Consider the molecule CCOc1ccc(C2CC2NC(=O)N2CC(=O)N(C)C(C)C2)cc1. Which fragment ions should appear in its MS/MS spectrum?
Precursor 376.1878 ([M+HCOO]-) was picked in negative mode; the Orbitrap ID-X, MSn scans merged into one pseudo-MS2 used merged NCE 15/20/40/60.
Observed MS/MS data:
strong (>30%): 44.9977
medium (5-30%): 144.0455 [C9H6NO-] 173.0481 [C10H7NO2-] 202.0870 [C12H12NO2-] 330.1818 [C18H24N3O3-]
